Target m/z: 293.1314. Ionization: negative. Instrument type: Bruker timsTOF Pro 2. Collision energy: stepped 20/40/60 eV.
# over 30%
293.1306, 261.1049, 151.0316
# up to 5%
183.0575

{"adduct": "[M-H]-", "candidate_formulas": "C15H19FN2O3 (+2.4 ppm), C13H19ClN6 (+9.2 ppm), C10H17F3N6O (-9.9 ppm); 26 CHNOPSFCl formulas within 10 ppm", "formula": "C15H19FN2O3", "smiles": "COC(=O)Nc1cc(NC(=O)C2CCCCC2)ccc1F", "name": "methyl N-(5-cyclohexaneamido-2-fluorophenyl)carbamate"}
